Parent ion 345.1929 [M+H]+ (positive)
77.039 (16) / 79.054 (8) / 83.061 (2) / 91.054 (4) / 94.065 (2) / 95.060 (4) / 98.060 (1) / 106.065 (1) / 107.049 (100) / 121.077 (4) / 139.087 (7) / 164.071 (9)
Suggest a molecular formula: C18H24N4O3. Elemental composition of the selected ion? C18H25N4O3+. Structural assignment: Cc1cnn(CC2CN(Cc3cccc(OCC(N)=O)c3)CCO2)c1. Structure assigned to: 2-[3-({2-[(4-methyl-1H-pyrazol-1-yl)methyl]morpholin-4-yl}methyl)phenoxy]acetamide. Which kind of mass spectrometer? Bruker timsTOF Pro 2. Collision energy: 60 eV. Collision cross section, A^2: 177.4.
